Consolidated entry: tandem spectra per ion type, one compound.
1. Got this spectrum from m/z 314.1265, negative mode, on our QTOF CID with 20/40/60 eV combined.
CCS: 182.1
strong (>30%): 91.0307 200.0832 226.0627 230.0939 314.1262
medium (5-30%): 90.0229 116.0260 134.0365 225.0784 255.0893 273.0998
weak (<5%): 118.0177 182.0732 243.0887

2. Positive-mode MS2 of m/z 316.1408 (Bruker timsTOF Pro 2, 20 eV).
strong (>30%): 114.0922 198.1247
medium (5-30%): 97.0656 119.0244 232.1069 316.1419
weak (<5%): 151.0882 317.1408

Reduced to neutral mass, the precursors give 315.1338 from 314.1265 as [M-H]-, 315.1335 from 316.1408 as [M+H]+.
Which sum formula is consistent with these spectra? C15H17N5O3
Write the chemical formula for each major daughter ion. from the [M+H]+ precursor, 232.1069 C12H14N3O2+; 198.1247 C9H16N3O2+; 119.0244 C6H3N2O+; 114.0922 C6H12NO+; 97.0656 C6H9O+
Molecular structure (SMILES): Cc1noc(C(NC(=O)c2cc(C#N)c[nH]2)C2CCOCC2)n1
